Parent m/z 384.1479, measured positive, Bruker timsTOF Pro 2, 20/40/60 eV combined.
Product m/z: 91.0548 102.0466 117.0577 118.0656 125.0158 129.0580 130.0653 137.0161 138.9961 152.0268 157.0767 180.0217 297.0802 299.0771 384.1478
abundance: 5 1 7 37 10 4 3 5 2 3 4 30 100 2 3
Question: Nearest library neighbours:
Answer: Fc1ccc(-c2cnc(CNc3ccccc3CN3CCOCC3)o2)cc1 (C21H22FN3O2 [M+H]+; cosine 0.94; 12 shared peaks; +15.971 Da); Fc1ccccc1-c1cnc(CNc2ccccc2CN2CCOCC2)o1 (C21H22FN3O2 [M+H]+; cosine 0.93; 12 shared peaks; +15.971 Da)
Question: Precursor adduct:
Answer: [M+H]+
Question: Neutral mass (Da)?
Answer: 383.1401
Question: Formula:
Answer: C21H22ClN3O2
Question: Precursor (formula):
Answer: C21H23ClN3O2+
Question: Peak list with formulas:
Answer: 297.0802 C17H14ClN2O+, 180.0217 C9H7ClNO+, 118.0656 C8H8N+
Question: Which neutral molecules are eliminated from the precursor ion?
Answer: C4H9NO (morpholine) to 297.0802
Question: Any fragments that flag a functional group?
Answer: 125.0158 = chlorobenzyl; 91.0548 = benzyl/tropylium
Question: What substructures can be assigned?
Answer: tertiary amine, aniline nitrogen, benzene ring, morpholine, aryl chloride
Question: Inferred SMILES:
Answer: Clc1ccc(-c2cnc(CNc3ccccc3CN3CCOCC3)o2)cc1
Question: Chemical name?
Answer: N-{[5-(4-chlorophenyl)-1,3-oxazol-2-yl]methyl}-2-[(morpholin-4-yl)methyl]aniline
